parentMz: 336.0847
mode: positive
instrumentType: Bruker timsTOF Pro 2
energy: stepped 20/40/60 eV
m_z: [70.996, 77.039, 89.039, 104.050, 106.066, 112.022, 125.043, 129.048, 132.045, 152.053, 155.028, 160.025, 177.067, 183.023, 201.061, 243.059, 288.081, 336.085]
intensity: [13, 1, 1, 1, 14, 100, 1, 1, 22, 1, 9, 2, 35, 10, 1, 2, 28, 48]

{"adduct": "[M+H]+", "candidate_formulas": "C23H13NS (+1.7 ppm), C9H16F3N3O5S (+3.4 ppm), C15H17N3O2S2 (+3.6 ppm), C13H19Cl2N3O3 (-8.7 ppm); 86 CHNOPSFCl formulas within 10 ppm", "formula": "C15H17N3O2S2", "fragments": "288.081 C14H14N3O2S+, 177.067 C9H9N2O2+, 112.022 C5H6NS+", "smiles": "CSCc1ccc(NC(=O)C(=O)NCc2csc(C)n2)cc1"}
